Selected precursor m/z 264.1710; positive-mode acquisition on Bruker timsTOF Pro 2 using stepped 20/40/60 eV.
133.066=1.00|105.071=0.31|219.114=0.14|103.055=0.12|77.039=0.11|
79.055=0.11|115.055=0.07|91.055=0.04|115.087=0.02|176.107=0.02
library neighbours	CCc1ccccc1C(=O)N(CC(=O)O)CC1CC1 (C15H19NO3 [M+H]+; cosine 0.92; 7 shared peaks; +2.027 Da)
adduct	[M+H]+
formula	C14H21N3O2
precursor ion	C14H22N3O2+
fragments	219.114 C12H15N2O2+, 133.066 C9H9O+, 105.071 C8H9+, 103.055 C8H7+, 77.039 C6H5+
rdbe	6
smiles	CCc1ccccc1C(=O)NCCNC(=O)N(C)C
